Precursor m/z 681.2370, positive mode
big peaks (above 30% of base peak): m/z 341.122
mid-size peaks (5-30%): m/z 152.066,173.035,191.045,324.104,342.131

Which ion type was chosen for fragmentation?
[2M+H]+
Give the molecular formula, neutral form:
C15H15F3N4O2
Can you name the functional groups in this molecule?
amide; primary amine; pyridine; piperidine; trifluoromethyl
Structure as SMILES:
NC1CCC(C(F)(F)F)N(C(=O)c2coc(-c3cccnc3)n2)C1
Instrument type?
Bruker timsTOF Pro 2
Collision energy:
20/40/60 eV combined
Collision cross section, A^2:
243.2
